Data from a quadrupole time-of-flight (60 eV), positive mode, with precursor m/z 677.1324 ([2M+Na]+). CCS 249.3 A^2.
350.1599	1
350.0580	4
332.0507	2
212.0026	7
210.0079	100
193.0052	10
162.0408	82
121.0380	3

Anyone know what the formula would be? C13H17N3O3S2. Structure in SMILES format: CCCc1nc(CS(=O)CC(=O)Nc2cc(C)on2)cs1. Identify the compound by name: N-(5-methyl-1,2-oxazol-3-yl)-2-[(2-propyl-1,3-thiazol-4-yl)methanesulfinyl]acetamide.
